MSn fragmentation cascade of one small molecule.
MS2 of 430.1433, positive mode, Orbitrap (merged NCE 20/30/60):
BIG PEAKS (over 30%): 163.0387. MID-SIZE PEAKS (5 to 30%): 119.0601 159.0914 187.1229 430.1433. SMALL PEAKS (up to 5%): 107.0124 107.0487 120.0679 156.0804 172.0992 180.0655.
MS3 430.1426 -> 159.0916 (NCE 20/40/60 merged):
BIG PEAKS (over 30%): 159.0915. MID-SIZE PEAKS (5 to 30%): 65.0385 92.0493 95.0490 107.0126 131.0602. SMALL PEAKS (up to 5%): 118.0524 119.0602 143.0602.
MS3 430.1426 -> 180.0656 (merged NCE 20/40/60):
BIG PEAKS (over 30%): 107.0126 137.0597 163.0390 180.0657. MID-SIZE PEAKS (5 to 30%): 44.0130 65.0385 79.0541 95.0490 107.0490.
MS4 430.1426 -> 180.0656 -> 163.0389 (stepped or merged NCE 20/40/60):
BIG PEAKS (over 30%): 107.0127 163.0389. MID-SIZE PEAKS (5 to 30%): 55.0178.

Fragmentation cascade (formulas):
C21H24N3O5S+ -(C11H13NO5S)-> C10H11N2+
C21H24N3O5S+ -(C12H14N2O2S)-> C9H10NO3+ -(H3N)-> C9H7O3+
Give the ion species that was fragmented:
[M+H]+
Q: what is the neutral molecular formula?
C21H23N3O5S
Resolved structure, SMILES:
c1(C(=O)N2CCC(N3c4ccccc4N(C)S3(=O)=O)CC2)cccc2c1OCCO2
